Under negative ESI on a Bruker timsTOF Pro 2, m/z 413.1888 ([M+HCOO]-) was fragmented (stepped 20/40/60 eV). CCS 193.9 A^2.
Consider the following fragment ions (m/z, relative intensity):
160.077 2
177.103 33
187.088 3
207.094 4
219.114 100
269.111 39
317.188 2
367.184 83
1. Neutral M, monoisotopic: 368.1911
2. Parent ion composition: C20H27F2N2O5-
3. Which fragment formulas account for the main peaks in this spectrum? 367.184 C19H25F2N2O3-; 269.111 C13H15F2N2O2-; 219.114 C12H15N2O2-
4. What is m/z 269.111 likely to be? C13H15F2N2O2-
5. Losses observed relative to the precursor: CH2O2 (formic acid from the adduct) to 367.184
6. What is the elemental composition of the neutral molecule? C19H26F2N2O3
7. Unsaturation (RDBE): 7
8. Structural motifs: amide; alcohol; aniline nitrogen; benzene ring; pyrrolidine
9. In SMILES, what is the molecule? O=C(CC1(O)CCCCC1)NC1CCN(c2ccccc2OC(F)F)C1
